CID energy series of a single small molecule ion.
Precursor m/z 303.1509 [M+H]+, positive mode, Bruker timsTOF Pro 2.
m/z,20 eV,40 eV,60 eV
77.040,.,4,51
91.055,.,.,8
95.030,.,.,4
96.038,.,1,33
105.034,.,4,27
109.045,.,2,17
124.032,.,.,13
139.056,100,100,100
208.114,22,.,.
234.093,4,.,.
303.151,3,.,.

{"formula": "C17H19FN2O2", "smiles": "COc1ccc(CN2CCC(Oc3ccncc3)C2)cc1F"}
